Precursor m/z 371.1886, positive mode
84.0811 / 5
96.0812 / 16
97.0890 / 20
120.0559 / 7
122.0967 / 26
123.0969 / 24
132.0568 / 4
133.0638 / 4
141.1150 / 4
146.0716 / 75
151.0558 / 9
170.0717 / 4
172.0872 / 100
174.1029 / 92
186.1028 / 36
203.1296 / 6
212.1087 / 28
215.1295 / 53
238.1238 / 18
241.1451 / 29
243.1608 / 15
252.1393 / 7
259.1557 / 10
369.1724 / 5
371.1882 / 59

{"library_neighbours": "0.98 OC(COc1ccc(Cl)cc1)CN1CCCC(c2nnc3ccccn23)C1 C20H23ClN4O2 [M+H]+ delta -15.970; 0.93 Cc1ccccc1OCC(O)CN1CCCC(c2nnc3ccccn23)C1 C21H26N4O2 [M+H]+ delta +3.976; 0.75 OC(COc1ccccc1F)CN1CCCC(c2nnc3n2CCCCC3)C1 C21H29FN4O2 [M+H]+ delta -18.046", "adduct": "[M+H]+", "candidate_formulas": "C12H25ClF2N8O (+1.4 ppm), C20H23FN4O2 (+2.2 ppm), C20H26N4OS (-3.8 ppm); 66 CHNOPSFCl formulas within 10 ppm", "formula": "C20H23FN4O2", "smiles": "OC(COc1ccc(F)cc1)CN1CCCC(c2nnc3ccccn23)C1", "instrument": "Bruker timsTOF Pro 2", "collision_energy": "40 eV", "ccs": "189.0"}
